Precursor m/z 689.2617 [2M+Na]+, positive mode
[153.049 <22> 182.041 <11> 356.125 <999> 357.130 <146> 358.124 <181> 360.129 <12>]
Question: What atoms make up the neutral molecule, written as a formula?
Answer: C16H20ClN5O
Question: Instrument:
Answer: Bruker timsTOF Pro 2
Question: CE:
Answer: 60 eV
Question: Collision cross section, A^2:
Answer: 248.8
